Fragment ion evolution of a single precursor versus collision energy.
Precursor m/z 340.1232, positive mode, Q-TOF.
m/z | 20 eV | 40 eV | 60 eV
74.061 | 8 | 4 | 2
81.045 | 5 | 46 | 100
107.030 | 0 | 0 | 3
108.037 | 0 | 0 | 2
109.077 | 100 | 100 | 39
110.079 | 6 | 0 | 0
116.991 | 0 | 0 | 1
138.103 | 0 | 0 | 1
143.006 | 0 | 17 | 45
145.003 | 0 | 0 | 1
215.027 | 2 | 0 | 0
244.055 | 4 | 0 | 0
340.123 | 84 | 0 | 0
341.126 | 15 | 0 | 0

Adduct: [M+H]+
Fragments: 143.006 C7H5ClF+
Formula: C16H19ClFN3O2
Smiles: CCn1cc(CN(CCO)C(=O)Cc2c(F)cccc2Cl)cn1
